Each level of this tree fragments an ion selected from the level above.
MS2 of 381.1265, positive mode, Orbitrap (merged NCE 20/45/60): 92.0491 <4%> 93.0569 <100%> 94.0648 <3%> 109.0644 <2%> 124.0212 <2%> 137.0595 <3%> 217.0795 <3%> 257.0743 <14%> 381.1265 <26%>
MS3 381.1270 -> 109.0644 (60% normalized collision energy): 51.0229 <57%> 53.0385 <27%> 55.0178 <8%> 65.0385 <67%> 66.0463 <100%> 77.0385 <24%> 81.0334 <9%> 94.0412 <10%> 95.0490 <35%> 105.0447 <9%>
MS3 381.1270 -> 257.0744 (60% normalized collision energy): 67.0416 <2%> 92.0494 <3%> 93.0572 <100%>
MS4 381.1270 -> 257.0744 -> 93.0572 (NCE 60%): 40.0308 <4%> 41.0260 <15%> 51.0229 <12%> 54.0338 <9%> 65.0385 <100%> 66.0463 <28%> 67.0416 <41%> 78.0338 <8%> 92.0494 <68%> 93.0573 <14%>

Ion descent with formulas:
C21H21N2O3S+ -(C14H12N2O2S)-> C7H9O+
C21H21N2O3S+ -(C7H8O2)-> C14H13N2OS+ -(C8H6NOS)-> C6H7N+
Adduct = [M+H]+
Formula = C21H20N2O3S
Smiles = COc1ccc(OCC(=O)Nc2ccc(SCc3cccnc3)cc2)cc1
